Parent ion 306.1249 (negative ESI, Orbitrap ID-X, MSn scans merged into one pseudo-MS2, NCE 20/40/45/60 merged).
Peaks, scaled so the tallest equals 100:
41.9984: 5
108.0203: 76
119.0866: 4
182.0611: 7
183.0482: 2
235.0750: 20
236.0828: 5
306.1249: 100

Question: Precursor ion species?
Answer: [M-H]-
Question: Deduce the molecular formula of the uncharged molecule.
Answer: C18H17N3O2
Question: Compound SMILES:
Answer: O=C(Nc1cnn(C2CCOC2)c1)c1cccc2ccccc12
